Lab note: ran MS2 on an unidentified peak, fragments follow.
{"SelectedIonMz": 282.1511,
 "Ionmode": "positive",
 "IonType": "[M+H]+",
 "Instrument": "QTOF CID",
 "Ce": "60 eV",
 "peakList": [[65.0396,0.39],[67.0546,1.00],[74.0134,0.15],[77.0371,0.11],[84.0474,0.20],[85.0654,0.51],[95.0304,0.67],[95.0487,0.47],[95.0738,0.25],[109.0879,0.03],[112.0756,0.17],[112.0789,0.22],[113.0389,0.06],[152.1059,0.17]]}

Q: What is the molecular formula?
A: C15H20FNO3
Q: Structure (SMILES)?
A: CC(CNC(=O)C1CCOCC1)Oc1ccc(F)cc1
